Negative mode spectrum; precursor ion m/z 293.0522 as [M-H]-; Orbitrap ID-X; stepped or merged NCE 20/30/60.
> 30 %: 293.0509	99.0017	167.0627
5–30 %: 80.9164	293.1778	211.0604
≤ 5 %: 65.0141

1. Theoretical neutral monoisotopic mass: 294.0594
2. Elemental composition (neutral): C14H15ClN2OS
3. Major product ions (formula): 167.0627 C10H12Cl-, 99.0017 C3H3N2S-
4. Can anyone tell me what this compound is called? 4-CMTB
5. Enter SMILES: CC(C)C(C(=O)Nc1nccs1)c1ccc(Cl)cc1
